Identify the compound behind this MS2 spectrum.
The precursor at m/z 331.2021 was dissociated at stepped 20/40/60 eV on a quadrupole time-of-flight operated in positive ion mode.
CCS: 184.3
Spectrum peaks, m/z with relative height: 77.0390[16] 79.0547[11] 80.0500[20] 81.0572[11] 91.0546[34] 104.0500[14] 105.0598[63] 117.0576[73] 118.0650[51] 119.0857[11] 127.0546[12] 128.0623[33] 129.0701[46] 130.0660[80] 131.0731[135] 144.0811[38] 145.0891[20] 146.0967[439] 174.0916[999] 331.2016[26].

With [M+H]+ as the ion type, we get M = 331.2021 - 1.0073 = 330.1948.
Elemental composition C19H26N2O3 (+1.5 ppm, RDBE 8), picked from 25 formulas within 10 ppm.
Observed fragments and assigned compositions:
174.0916 C11H12NO+, loss of C8H15NO2
146.0967 C10H12N+, loss of C9H15NO3
131.0731 C9H9N+, loss of C10H18NO3
130.0660 C9H8N+, loss of C10H19NO3
129.0701 C10H9+, loss of C9H18N2O3
118.0650 C8H8N+, loss of C11H19NO3
117.0576 C8H7N+, loss of C11H20NO3
Bond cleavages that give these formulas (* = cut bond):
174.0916 *C(=O)c1cc(C2CC2)[nH]c1C1CC1
146.0967 *c1cc(C2CC2)[nH]c1C1CC1
The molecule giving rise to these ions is O=C(NC1CC(O)C12CCOCC2)c1cc(C2CC2)[nH]c1C1CC1 (C19H26N2O3).
